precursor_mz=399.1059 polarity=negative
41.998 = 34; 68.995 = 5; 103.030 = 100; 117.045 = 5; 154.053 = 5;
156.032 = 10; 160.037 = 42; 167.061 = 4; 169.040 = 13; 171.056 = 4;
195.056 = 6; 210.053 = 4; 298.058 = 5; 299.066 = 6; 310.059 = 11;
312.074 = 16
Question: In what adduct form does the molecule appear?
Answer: [M-H]-
Question: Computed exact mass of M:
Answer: 400.1147
Question: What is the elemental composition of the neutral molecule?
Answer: C20H15F3N4O2
Question: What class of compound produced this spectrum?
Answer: Trifluoromethylbenzenes
Question: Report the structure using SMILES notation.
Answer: CC(=O)C1=C(C)N(c2cccc(C(F)(F)F)c2)C(=O)NC1c1ccc(C#N)nc1
Question: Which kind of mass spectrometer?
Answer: Orbitrap ID-X
Question: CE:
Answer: NCE 60%
